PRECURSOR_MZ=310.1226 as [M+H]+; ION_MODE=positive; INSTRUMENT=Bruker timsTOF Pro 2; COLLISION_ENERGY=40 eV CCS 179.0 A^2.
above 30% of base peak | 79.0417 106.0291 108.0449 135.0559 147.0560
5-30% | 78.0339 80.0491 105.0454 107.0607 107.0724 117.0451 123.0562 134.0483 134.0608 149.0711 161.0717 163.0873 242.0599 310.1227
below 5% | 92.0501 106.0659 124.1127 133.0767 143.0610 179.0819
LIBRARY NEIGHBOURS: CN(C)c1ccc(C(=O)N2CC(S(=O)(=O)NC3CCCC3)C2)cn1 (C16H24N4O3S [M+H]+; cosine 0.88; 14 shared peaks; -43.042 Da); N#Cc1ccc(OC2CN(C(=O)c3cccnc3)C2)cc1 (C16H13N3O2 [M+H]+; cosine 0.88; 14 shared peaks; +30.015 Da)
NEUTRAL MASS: 309.1147
CANDIDATE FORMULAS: C14H19N3O3S (+2.0 ppm), C13H22Cl2FN3 (-7.0 ppm), C16H17F2NO3 (-7.5 ppm); 38 CHNOPSFCl formulas within 10 ppm
FORMULA: C14H19N3O3S
RDBE: 7
SMILES: c1ncccc1C(=O)N1CC(S(=O)(=O)NC2CCCC2)C1
